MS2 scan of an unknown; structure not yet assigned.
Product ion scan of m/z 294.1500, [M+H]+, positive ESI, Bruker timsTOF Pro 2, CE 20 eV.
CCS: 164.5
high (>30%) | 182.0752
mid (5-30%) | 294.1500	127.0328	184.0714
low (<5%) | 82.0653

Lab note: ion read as [M+H]+, so M = 294.1500 - 1.0073 = 293.1427 Da.
The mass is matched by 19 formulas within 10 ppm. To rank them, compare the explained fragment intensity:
C12H19N7S +1.6 ppm, 95%
C9H20FN7OS -2.3 ppm, 95%
C11H21ClFN5O +2.9 ppm, 95%
C10H21FN5O2P +3.5 ppm, 95%
C9H17F2N7O2 +5.3 ppm, 95%
Tie-break: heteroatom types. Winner C12H19N7S (+1.6 ppm, RDBE 7); runner-up C9H17F2N7O2 needs more element kinds.
How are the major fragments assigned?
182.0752 C8H12N3S+, loss of C4H8N4
127.0328 C5H7N2S+, loss of C7H13N5
82.0653 C5H8N+, loss of C7H12N6S
Confirmed: CCCn1nnnc1CN1CCN(c2nccs2)CC1 (C12H19N7S).
